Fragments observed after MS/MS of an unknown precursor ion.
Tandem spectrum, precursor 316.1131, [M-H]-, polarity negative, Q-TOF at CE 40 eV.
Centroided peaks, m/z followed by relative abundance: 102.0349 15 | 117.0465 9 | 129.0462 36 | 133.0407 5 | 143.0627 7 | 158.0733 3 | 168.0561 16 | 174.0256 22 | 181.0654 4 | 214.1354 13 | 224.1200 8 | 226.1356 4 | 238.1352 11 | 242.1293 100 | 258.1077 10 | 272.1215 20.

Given [M-H]-, one obtains M = 316.1131 + 1.0073 = 317.1204 Da.
10 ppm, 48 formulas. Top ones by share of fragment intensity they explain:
C16H19N3O2S +1.8 ppm, 98%
C8H23N5O4S2 +3.9 ppm, 73%
C9H16FN9OS +6.7 ppm, 89%
C9H16FN9OS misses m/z 272.1215; C16H19N3O2S gets it as C15H18N3S-.
Formula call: C16H19N3O2S | +1.8 ppm | RDBE 9
Going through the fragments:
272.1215 C15H18N3S-, loss of carbon dioxide (CO2)
258.1077 C14H16N3S-, loss of C2H2O2
226.1356 C14H16N3-, loss of C2H2O2S
224.1200 C14H14N3-, loss of C2H4O2S
214.1354 C13H16N3-, loss of C3H2O2S
174.0256 C9H6N2S-, loss of C7H12NO2
168.0561 C10H6N3-, loss of C6H12O2S
158.0733 C9H8N3-, loss of C7H10O2S
129.0462 C8H5N2-, loss of C8H13NO2S
Putative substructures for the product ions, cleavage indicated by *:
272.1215 *CSc1nc2ccccc2nc1N1CCC(C)CC1
258.1077 *Sc1nc2ccccc2nc1N1CCC(C)CC1
226.1356 *c1nc2ccccc2nc1N1CCC(C)CC1
224.1200 *c1nc2ccccc2nc1N1CCC(C)CC1
The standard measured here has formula C16H19N3O2S and structure c1ccc2nc(SCC(=O)O)c(N3CCC(C)CC3)nc2c1.
